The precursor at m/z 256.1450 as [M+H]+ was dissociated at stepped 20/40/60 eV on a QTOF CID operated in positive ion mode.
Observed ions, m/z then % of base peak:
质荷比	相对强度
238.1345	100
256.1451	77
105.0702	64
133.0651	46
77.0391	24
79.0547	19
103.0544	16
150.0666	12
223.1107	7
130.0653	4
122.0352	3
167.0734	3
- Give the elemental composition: C15H17N3O
- What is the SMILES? Cc1ccc(C)c(C(=O)Nc2cc3n(n2)CCC3)c1
